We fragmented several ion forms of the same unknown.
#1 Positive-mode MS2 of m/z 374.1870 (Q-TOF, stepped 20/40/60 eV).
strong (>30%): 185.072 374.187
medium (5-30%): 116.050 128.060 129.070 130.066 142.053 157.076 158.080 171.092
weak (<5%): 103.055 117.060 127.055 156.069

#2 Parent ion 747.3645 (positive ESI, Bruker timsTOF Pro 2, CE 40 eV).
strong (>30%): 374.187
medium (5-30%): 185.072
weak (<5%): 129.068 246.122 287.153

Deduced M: 373.1797 from 374.1870 as [M+H]+, 373.1786 from 747.3645 as [2M+H]+.
Assigned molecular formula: C23H23N3O2. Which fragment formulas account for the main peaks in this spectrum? from the [M+H]+ precursor, 185.072 C11H9N2O+, 157.076 C10H9N2+, 130.066 C9H8N+, 129.070 C10H9+, 116.050 C8H6N+. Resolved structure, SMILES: Cn1cc(-c2ccc(C(=O)N3CCOC4(CCc5ccccc54)C3)cc2)cn1.
